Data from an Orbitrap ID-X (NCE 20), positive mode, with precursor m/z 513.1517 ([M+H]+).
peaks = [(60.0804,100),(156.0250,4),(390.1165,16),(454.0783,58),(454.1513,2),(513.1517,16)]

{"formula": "C24H22F2N6O3S", "fragments": "454.0783 C21H14F2N5O3S+, 390.1165 C21H14F2N5O+, 156.0250 C7H4F2NO+, 60.0804 C3H10N+", "class": "Organooxygen compounds / Carbonyl compounds", "groups": "ketone, aniline nitrogen, sulfonamide, benzene ring, pyridine, pyrimidine, aryl fluoride", "smiles": "CCN(C)S(=O)(=O)Nc1ccc(F)c(C(=O)c2c[nH]c3ncc(-c4cnc(C5CC5)nc4)cc23)c1F"}
